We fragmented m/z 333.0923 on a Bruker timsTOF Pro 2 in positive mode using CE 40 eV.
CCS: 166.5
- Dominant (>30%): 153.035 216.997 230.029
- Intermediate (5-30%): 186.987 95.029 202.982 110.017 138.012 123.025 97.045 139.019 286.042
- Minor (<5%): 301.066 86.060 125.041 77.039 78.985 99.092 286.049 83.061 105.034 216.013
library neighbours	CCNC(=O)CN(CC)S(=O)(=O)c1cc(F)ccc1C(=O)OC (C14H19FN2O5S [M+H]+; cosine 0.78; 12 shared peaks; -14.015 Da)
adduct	[M+H]+
formula	C13H17FN2O5S
fragments	230.029 C9H9FNO3S+; 216.997 C8H6FO4S+; 186.987 C7H4FO3S+; 153.035 C8H6FO2+; 95.029 C6H4F+
smiles	COC(=O)c1ccc(F)cc1S(=O)(=O)N(C)CC(=O)N(C)C
